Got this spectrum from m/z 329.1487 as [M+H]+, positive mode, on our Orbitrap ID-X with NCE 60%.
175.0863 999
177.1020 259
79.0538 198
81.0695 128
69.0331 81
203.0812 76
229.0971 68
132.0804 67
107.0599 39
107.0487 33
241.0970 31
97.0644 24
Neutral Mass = 328.1423
Candidate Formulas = C10H24N4O6S (-0.7 ppm), C13H29ClN2OS2 (+1.3 ppm), C18H20N2O4 (-2.7 ppm), C12H25ClN2O6 (+4.0 ppm), C11H25N2O7P (+4.5 ppm); 24 CHNOPSFCl formulas within 5 ppm
Formula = C18H20N2O4
Smiles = c1cc(NC(=O)C2CC=CCC2C(=O)O)ccc1N1CCCC1=O
